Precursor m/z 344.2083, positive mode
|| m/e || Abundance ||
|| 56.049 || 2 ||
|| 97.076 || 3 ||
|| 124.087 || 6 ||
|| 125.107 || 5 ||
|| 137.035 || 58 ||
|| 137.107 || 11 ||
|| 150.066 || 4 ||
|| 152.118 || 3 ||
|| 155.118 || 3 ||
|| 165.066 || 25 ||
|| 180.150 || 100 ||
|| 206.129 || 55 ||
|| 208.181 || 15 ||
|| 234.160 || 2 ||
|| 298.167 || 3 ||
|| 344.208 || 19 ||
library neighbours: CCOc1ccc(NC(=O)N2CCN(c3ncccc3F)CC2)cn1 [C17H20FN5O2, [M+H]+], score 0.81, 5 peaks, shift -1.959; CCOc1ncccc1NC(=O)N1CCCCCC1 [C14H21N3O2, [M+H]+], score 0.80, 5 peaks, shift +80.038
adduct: [M+H]+
candidate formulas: C18H25N5O2 (+0.6 ppm), C18H33NOS2 (+1.9 ppm), C10H29N7O4S (+2.5 ppm); 15 CHNOPSFCl formulas within 5 ppm
formula: C18H25N5O2
precursor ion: C18H26N5O2+
fragments: 206.129 C11H16N3O+, 180.150 C10H18N3+, 165.066 C8H9N2O2+, 137.107 C8H13N2+, 137.035 C6H5N2O2+
smiles: n1c(C(C)(C)C)cc2n1CCN(C(=O)Nc1cccnc1OCC)C2
instrument: Orbitrap ID-X
collision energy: NCE 30
